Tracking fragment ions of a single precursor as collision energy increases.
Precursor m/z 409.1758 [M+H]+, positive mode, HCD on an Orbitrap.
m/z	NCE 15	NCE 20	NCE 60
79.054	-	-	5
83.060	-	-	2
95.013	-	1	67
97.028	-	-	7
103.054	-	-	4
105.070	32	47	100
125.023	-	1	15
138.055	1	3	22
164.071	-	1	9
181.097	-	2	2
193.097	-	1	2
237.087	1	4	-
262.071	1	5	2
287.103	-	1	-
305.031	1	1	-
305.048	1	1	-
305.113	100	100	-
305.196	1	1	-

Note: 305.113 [C15H17N2O5+] is the top peak at low CE, replaced by 105.070 [C8H9+] once the energy is high.
Q: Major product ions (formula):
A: 305.113 C15H17N2O5+; 138.055 C7H8NO2+; 125.023 C6H5O3+; 105.070 C8H9+; 95.013 C5H3O2+
Q: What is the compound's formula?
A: C23H24N2O5
Q: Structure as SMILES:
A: CC(Oc1coc(CN2CCN(C(=O)c3ccco3)CC2)cc1=O)c1ccccc1
